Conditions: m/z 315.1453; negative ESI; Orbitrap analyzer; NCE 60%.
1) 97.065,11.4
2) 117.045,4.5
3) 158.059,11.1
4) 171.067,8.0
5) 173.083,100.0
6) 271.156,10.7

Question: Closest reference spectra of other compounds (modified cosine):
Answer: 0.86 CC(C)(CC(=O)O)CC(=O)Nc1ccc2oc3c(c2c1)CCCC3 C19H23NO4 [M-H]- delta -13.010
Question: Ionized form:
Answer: [M-H]-
Question: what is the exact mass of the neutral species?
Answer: 316.1535
Question: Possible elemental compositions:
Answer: C11H21ClN8O (-0.3 ppm), C12H25FO8 (-2.4 ppm), C16H20N4O3 (-3.0 ppm), C10H25ClN4O5 (+3.9 ppm); 19 CHNOPSFCl formulas within 5 ppm
Question: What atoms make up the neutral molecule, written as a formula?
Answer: C16H20N4O3
Question: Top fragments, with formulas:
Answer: 271.156 C15H19N4O-, 173.083 C9H9N4-, 171.067 C9H7N4-, 158.059 C8H6N4-, 97.065 C6H9O-
Question: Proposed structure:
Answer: Cn1cnnc1-c1cccc(NC(=O)CC(C)(C)CC(=O)O)c1
